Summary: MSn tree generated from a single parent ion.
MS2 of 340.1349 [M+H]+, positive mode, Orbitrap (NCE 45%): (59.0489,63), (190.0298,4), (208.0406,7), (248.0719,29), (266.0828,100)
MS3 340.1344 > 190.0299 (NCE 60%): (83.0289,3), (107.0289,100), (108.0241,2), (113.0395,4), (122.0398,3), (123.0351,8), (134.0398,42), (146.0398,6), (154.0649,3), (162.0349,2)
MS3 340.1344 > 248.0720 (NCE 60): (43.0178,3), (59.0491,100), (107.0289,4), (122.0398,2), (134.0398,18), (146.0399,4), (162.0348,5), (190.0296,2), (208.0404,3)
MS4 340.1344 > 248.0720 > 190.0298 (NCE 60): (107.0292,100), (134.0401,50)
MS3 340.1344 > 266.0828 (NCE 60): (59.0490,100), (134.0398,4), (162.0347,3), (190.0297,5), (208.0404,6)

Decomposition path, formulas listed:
C20H19FNO3+ -(C10H14O)-> C10H5FNO2+
C20H19FNO3+ -(C7H8)-> C13H11FNO3+ -(C3H6O)-> C10H5FNO2+
Question: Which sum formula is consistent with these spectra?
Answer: C20H18FNO3
Question: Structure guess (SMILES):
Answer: COCCn1cc(C(=O)c2ccc(C)cc2)c(=O)c2cc(F)ccc21
